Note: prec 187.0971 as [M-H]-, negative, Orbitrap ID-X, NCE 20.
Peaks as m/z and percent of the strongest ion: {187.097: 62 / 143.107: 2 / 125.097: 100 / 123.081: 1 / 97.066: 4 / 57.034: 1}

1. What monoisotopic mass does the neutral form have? 188.1049
2. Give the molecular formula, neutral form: C9H16O4
3. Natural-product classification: Fatty acids; Fatty Acids and Conjugates
4. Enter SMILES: C(=O)(O)CCCCCCCC(=O)O
5. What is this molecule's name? azelaic acid
6. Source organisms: Homo sapiens, Fritillaria monantha, Fritillaria hupehensis
